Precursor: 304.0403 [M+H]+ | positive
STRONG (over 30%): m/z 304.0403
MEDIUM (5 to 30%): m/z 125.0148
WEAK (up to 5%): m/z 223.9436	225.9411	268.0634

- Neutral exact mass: 303.0330
- Candidate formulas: C15H11Cl2N3 (+0.1 ppm), C9H9N3O9 (-2.8 ppm), C11H3F2N7O2 (+4.6 ppm); 31 CHNOPSFCl formulas within 5 ppm
- Which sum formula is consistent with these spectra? C15H11Cl2N3
- The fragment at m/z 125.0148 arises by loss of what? C8H6ClN3
- Predicted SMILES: Clc1ccc(CNc2ncnc3ccc(Cl)cc23)cc1
- What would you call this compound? 6-chloro-N-(4-chlorobenzyl)quinazolin-4-amine
- Instrument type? Orbitrap ID-X
- Collision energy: NCE 20
